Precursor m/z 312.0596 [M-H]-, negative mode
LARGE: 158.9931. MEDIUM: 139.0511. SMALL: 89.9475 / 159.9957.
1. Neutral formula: C11H15N5O2S2
2. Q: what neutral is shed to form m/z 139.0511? C5H7N3S2
3. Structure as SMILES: CCNc1nnc(SCc2cc(=O)n(C)c(=O)n2C)s1
4. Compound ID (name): 6-({[5-(ethylamino)-1,3,4-thiadiazol-2-yl]sulfanyl}methyl)-1,3-dimethyl-1,2,3,4-tetrahydropyrimidine-2,4-dione
5. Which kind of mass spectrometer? Bruker timsTOF Pro 2
6. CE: 40 eV
7. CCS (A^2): 169.9
